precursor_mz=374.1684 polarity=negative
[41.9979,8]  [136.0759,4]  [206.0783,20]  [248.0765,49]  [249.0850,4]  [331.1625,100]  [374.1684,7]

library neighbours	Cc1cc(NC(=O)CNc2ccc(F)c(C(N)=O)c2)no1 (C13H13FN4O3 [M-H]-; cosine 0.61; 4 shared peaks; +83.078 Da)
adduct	[M-H]-
candidate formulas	C15H21N9O3 (-2.8 ppm), C14H29Cl2F2N5 (-3.0 ppm), C17H24F3N3O3 (-3.5 ppm), C15H32ClFNO4P (+4.1 ppm), C13H30ClN3O7 (-4.1 ppm); 37 CHNOPSFCl formulas within 5 ppm
formula	C17H24F3N3O3
fragments	331.1625 C16H22F3N2O2-, 136.0759 C8H10NO-, 41.9979 CNO-
neutral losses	CHNO (isocyanic acid) to 331.1625
class	Organic acids and derivatives > Carboxylic acids and derivatives > Amino acids, peptides, and analogues
smiles	O=C(NC1(C(F)(F)F)NC(=O)N(C2CCCCC2)C1=O)C1CCCCC1
instrument	Orbitrap ID-X
collision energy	NCE 20
